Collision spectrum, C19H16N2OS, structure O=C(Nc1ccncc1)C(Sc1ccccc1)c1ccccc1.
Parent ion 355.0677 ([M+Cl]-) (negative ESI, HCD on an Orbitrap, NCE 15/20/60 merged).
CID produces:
```
319.091,999 C19H15N2OS-
199.058,761 C13H11S-
122.019,108 C7H6S-
93.045,76 C5H5N2-
```
